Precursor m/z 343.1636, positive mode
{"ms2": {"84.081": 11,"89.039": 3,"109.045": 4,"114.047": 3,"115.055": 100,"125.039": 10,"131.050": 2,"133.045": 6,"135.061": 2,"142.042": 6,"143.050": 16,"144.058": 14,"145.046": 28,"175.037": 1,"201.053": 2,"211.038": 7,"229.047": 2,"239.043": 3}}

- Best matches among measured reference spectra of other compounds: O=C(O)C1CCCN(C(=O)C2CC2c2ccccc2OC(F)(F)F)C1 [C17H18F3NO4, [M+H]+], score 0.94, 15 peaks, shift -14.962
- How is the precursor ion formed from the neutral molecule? [M+H]+
- Neutral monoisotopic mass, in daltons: 342.1555
- Which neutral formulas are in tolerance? C19H25ClF2O (+0.4 ppm), C17H21F3N2O2 (+2.4 ppm), C20H20F2N2O (+5.7 ppm), C13H28FN2O3PS (+6.1 ppm), C13H28Cl2N4O2 (-7.6 ppm); 55 CHNOPSFCl formulas within 10 ppm
- Anyone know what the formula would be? C17H21F3N2O2
- MS2 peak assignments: 211.038 C11H6F3O+, 145.046 C7H7F2O+, 125.039 C7H6FO+, 89.039 C7H5+, 84.081 C5H10N+
- Do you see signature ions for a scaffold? 84.081 = tetrahydropyridinium (piperidine type)
- Total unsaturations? 7
- Which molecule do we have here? N-methyl-N-(piperidin-4-yl)-2-[2-(trifluoromethoxy)phenyl]cyclopropane-1-carboxamide
- Assigned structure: CN(C(=O)C1CC1c1ccccc1OC(F)(F)F)C1CCNCC1
- Instrument: Bruker timsTOF Pro 2
- Energy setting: 60 eV
- Collision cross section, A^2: 174.4
